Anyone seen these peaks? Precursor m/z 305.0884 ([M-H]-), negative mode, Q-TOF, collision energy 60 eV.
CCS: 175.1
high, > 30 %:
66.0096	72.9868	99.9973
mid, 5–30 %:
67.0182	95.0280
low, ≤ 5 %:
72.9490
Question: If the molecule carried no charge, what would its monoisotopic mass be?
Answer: 306.0951
Question: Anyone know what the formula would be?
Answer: C14H15FN4OS
Question: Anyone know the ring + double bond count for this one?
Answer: 9
Question: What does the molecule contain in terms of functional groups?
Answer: urea, benzene ring, aryl fluoride
Question: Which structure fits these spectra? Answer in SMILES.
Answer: O=C(Nc1nncs1)NC(c1ccc(F)cc1)C1CCC1
